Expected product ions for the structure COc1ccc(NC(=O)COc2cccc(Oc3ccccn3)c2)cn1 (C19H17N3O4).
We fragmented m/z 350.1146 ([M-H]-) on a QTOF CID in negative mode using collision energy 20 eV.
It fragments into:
124.039 3
186.056 68
226.050 5
277.087 14
292.110 100
350.115 60
CCS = 179.3
